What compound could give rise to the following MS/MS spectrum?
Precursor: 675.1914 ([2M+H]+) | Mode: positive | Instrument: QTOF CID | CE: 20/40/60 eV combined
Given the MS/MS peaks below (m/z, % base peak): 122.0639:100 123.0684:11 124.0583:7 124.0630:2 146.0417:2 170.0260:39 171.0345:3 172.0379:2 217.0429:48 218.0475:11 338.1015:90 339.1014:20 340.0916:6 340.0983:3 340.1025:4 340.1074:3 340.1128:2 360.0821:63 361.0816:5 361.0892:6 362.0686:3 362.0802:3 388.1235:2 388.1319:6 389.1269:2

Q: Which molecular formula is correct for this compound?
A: C15H19N3O2S2
Q: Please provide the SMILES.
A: c1(-c2ccccc2)sc(NC(=O)NC(C)CS(C)=O)nc1C
